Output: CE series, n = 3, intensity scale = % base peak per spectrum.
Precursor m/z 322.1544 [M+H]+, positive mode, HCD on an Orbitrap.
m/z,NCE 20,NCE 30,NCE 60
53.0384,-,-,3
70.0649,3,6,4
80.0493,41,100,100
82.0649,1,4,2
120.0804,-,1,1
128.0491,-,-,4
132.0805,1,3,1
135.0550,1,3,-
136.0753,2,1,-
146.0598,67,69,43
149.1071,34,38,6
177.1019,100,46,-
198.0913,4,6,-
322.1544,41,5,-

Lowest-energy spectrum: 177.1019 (C10H13N2O+) on top. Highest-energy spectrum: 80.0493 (C5H6N+) on top.
Q: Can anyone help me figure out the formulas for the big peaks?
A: 177.1019 C10H13N2O+, 149.1071 C9H13N2+, 146.0598 C9H8NO+, 80.0493 C5H6N+
Q: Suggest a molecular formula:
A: C19H19N3O2
Q: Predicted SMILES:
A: c1cc(OC2CCN(C(=O)Cn3cccc3)C2)nc2ccccc12
